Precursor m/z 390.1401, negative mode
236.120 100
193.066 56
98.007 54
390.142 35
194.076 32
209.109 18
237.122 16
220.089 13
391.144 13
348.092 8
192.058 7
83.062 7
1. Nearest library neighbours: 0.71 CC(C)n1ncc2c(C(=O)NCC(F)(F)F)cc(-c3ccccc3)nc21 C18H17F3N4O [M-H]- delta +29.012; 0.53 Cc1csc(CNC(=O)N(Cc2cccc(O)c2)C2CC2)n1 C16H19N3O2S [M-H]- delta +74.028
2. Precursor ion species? [M-H]-
3. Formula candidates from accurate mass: C21H21N5OS (+1.8 ppm), C15H28F3NO3S2 (+2.8 ppm), C13H25N7O3S2 (+3.4 ppm), C23H22ClN3O (+5.7 ppm), C12H24F3N5O4S (-7.0 ppm); 110 CHNOPSFCl formulas within 10 ppm
4. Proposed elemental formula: C21H21N5OS
5. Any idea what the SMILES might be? Cc1csc(CNC(=O)c2cc(-c3ccccc3)nc3c2cnn3C(C)C)n1
6. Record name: N-[(4-methyl-1,3-thiazol-2-yl)methyl]-6-phenyl-1-(propan-2-yl)-1H-pyrazolo[3,4-b]pyridine-4-carboxamide
7. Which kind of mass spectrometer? Bruker timsTOF Pro 2
8. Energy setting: 40 eV
9. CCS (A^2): 206.3
